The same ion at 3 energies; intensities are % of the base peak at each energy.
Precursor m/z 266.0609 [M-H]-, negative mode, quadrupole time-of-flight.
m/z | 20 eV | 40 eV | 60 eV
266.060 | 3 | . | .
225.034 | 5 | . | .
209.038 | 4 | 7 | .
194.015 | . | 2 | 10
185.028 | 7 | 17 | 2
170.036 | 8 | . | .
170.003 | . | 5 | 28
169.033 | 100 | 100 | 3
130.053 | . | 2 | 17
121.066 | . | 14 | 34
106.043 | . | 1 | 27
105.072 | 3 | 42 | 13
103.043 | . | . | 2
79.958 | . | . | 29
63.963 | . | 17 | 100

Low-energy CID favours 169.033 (C8H9O2S-), whereas high-energy CID favours 63.963 (O2S-).
formula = C11H13N3O3S
name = 3-ethyl-N-(4-methyl-1,2,5-oxadiazol-3-yl)benzene-1-sulfonamide
smiles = CCc1cccc(S(=O)(=O)Nc2nonc2C)c1
